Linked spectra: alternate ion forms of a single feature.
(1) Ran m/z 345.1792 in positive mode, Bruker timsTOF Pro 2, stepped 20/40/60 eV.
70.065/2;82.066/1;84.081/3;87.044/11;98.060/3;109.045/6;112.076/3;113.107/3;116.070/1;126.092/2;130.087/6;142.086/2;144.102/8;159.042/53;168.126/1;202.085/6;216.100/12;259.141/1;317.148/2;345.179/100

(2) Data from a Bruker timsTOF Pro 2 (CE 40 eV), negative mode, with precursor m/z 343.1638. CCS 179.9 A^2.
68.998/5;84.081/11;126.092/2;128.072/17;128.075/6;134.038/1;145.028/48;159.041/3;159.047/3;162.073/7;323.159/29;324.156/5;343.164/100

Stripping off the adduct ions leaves 344.1719 from 345.1792 as [M+H]+, 344.1711 from 343.1638 as [M-H]-.
What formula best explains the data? C17H23F3N2O2. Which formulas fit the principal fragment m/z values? from the [M-H]- precursor, 323.159 C17H21F2N2O2-; 159.041 C8H6F3-; 145.028 C7H4F3-; 128.072 C6H10NO2-; 84.081 C5H10N-. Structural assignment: O=C(O)CCCN1CCCN(Cc2ccc(C(F)(F)F)cc2)CC1.
